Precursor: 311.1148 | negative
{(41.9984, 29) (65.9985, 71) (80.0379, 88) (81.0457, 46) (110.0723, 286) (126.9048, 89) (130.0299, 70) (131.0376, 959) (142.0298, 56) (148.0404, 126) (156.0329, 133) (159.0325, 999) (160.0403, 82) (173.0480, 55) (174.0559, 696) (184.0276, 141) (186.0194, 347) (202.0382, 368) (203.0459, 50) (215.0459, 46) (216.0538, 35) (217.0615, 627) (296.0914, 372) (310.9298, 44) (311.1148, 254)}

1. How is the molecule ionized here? [M-H]-
2. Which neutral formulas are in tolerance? C16H16N4O3 (-0.5 ppm), C11H17ClN8O (+2.2 ppm), C11H19F3N4OS (-3.5 ppm), C13H22F2O4S (+4.5 ppm); 22 CHNOPSFCl formulas within 5 ppm
3. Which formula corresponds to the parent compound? C16H16N4O3
4. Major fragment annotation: 296.0914 C15H12N4O3-, 217.0615 C11H9N2O3-, 174.0559 C10H8NO2-, 159.0325 C9H5NO2-, 131.0376 C8H5NO-
5. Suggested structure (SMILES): N(CCc1cnc[nH]1)C(=O)c1c[nH]c2cc(OC)ccc2c1=O
6. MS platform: Orbitrap ID-X, MSn scans merged into one pseudo-MS2
7. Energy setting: merged NCE 20/40/45/60
